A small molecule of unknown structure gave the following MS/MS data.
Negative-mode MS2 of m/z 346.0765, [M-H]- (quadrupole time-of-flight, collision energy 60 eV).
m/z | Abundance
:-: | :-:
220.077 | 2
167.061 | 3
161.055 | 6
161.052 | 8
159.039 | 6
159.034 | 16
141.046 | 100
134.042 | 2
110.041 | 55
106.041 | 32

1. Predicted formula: C15H14FN5O2S
2. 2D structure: Cc1cc(C)nc(NS(=O)(=O)c2cnn(-c3ccccc3F)c2)n1
